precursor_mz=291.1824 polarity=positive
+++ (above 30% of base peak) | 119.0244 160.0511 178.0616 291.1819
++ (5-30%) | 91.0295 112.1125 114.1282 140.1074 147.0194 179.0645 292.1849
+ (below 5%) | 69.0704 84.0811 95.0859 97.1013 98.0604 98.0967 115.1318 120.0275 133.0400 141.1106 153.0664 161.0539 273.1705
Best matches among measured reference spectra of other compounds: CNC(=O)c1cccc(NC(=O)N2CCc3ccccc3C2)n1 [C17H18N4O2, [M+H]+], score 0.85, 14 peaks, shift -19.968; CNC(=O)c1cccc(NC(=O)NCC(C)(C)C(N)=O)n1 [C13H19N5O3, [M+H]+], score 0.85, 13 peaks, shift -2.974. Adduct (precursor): [M+H]+. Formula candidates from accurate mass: C13H27N2O3P (-2.8 ppm), C15H22N4O2 (+2.9 ppm), C14H27ClN2O2 (-3.4 ppm), C15H30OS2 (+4.5 ppm), C10H20F2N8 (-9.6 ppm); 12 CHNOPSFCl formulas within 10 ppm. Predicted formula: C15H22N4O2. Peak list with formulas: 178.0616 C8H8N3O2+, 160.0511 C8H6N3O+, 140.1074 C8H14NO+, 119.0244 C6H3N2O+, 114.1282 C7H16N+. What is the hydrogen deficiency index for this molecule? 7. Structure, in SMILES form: CNC(=O)c1cccc(NC(=O)N2CCCCCCC2)n1. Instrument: Bruker timsTOF Pro 2. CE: 20/40/60 eV combined. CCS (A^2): 173.1.
